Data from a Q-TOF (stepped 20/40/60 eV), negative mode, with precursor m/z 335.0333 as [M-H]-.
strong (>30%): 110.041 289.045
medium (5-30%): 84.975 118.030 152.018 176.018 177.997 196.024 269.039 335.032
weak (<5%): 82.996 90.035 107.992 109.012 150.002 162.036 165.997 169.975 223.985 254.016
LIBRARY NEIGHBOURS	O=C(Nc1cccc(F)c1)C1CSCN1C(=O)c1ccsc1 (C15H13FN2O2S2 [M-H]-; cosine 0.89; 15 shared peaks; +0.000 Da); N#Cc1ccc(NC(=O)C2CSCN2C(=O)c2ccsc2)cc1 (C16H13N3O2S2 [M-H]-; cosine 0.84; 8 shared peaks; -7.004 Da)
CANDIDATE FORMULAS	C15H13FN2O2S2 (+1.0 ppm), C16H9N4O3P (-1.9 ppm), C15H14ClN2O3P (-7.4 ppm); 123 CHNOPSFCl formulas within 10 ppm
FORMULA	C15H13FN2O2S2
NAME	N-(2-fluorophenyl)-3-(thiophene-3-carbonyl)-1,3-thiazolidine-4-carboxamide
SMILES	C(=O)(Nc1ccccc1F)C1CSCN1C(=O)c1ccsc1
